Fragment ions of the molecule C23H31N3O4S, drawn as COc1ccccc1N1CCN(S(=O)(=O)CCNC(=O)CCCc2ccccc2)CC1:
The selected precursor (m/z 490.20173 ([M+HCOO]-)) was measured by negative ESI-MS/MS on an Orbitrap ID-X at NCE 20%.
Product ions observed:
major (> 30 %): 44.99768 | moderate (5–30 %): 255.08107 [C11H15N2O3S-] 444.19830 [C23H30N3O4S-]
